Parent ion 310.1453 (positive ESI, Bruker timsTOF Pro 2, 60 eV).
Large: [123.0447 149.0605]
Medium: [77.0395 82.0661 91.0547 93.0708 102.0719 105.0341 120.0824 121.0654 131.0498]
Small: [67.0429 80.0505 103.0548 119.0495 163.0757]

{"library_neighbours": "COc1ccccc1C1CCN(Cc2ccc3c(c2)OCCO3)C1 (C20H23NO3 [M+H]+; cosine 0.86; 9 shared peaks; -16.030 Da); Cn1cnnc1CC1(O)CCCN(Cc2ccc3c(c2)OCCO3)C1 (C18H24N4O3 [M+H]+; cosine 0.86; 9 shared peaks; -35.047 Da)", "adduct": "[M+H]+", "neutral_mass": "309.1376", "formula": "C16H20FNO4", "smiles": "c12cc(CCC(=O)N3CC(F)CC3CO)ccc1OCCO2", "name": "3-(2,3-dihydro-1,4-benzodioxin-6-yl)-1-[(2S,4S)-4-fluoro-2-(hydroxymethyl)pyrrolidin-1-yl]propan-1-one"}
